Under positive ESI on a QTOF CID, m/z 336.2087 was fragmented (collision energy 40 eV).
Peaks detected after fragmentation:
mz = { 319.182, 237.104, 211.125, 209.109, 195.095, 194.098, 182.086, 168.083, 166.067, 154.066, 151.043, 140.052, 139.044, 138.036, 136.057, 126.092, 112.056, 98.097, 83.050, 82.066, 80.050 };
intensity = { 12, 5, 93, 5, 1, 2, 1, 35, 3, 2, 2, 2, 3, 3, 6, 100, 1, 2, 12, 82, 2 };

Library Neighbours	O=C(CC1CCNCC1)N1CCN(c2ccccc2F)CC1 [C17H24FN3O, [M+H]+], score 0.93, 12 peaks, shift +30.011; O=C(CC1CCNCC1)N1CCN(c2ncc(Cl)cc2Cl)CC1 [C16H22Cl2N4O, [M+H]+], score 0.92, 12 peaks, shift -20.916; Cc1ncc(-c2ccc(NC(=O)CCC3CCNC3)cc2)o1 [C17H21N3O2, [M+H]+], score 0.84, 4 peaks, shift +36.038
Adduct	[M+H]+
Formula	C18H26FN3O2
Fragments	211.125 C11H16FN2O+; 126.092 C7H12NO+; 82.066 C5H8N+
Groups	amide, methoxy, secondary amine, aniline nitrogen, benzene ring, piperidine, piperazine
Smiles	COc1cc(F)ccc1N1CCN(C(=O)CC2CCNCC2)CC1
